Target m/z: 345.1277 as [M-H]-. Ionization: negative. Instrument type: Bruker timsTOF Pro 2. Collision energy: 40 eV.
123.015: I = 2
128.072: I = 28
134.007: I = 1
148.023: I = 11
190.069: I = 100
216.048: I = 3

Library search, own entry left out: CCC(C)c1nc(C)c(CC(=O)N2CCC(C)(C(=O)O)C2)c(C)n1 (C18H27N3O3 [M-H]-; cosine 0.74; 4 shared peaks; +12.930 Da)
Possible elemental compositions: C18H22N2O3S (-0.4 ppm), C15H26ClF3OS (+1.4 ppm), C12H24F2N2O5S (-7.0 ppm), C12H20FN6O3P (+9.0 ppm); 78 CHNOPSFCl formulas within 10 ppm
What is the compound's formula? C18H22N2O3S
Which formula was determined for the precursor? C18H21N2O3S-
Main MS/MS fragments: 190.069 C11H12NS-; 148.023 C8H6NS-; 128.072 C6H10NO2-
Annotation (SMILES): C(CCCC(=O)N1CCC(C)(C(=O)O)C1)c1nc2ccccc2s1
